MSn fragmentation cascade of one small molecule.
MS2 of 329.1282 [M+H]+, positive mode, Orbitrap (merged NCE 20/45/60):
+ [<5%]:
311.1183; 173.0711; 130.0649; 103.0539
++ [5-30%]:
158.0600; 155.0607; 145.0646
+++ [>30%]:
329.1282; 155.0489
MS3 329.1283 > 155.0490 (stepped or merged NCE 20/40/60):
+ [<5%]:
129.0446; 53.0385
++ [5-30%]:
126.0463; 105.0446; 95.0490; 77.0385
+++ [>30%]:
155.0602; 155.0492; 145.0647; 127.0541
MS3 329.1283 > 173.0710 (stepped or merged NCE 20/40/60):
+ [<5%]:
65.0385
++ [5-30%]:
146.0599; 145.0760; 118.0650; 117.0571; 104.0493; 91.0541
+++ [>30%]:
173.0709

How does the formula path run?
C21H17N2O2+ -(C10H10N2O)-> C11H7O+
C21H17N2O2+ -(C11H8O)-> C10H9N2O+
Elemental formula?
C21H16N2O2
Inferred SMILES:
O=C(NCc1cncc(-c2ccco2)c1)c1cccc2ccccc12
